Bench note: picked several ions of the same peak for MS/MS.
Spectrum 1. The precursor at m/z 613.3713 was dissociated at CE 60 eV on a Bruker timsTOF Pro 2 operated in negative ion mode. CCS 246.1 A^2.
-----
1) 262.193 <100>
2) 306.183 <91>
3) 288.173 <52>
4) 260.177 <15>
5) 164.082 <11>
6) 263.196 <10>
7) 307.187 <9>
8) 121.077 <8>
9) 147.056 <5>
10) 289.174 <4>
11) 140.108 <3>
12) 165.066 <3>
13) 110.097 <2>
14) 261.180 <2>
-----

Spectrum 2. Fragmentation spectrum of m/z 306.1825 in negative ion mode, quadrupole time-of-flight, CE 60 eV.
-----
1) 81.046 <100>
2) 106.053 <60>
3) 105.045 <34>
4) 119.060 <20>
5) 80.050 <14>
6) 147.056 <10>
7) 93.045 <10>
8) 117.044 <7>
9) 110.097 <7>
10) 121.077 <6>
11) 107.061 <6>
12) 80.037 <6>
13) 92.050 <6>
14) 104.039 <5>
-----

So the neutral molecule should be 307.1893 from 613.3713 as [2M-H]-; 307.1898 from 306.1825 as [M-H]-.
Formula	C16H25N3O3
Fragments	from the [M-H]- precursor, 119.060 C7H7N2-; 106.053 C6H6N2-; 105.045 C6H5N2-; 81.046 C4H5N2-; 80.050 C5H6N-
Smiles	CC(C)CC(CNC(=O)C1CC1c1cncn1C)CC(=O)O
